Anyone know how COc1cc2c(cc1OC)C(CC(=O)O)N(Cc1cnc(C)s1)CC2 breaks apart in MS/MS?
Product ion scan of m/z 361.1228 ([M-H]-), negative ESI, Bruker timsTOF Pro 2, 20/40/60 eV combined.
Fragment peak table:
| Product m/z | height | ion |
| ---: | ---: | ---: |
| 146.0343 | 7 |  |
| 146.0381 | 14 | C9H6O2- |
| 147.0396 | 17 |  |
| 147.0447 | 100 | C9H7O2- |
| 162.0699 | 72 | C10H10O2- |
| 177.0897 | 33 |  |
| 178.0974 | 10 |  |
| 317.1344 | 20 | C17H21N2O2S- |
| 361.1208 | 57 | C18H21N2O4S- |
